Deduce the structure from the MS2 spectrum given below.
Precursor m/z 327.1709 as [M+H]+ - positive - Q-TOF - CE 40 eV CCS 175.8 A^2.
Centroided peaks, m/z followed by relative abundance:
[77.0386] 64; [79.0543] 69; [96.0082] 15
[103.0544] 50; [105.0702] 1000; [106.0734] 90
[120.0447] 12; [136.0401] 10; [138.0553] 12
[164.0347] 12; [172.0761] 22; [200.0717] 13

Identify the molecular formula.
C19H22N2O3
Putative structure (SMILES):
Cc1cccc(CN(C(=O)c2ncoc2C2CCCO2)C2CC2)c1
